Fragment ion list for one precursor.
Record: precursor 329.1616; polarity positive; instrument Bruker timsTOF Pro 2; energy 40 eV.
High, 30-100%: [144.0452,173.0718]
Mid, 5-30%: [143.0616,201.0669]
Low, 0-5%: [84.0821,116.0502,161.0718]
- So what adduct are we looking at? [M+H]+
- Which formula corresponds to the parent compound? C17H20N4O3
- Which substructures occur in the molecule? amide, lactam, benzene ring, pyrimidine
- Enter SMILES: Cc1nc2ccccc2c(=O)n1CC(=O)N1CCCNC(=O)C1C
